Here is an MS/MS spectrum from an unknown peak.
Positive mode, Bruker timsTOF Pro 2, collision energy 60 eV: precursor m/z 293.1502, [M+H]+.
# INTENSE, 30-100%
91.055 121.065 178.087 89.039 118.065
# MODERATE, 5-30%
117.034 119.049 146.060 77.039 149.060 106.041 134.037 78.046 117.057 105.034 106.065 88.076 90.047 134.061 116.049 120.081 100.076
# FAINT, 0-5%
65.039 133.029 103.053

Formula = C15H20N2O4
Name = methyl 4-methyl-3-{[2-(morpholin-4-yl)-2-oxoethyl]amino}benzoate
Smiles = COC(=O)c1ccc(C)c(NCC(=O)N2CCOCC2)c1
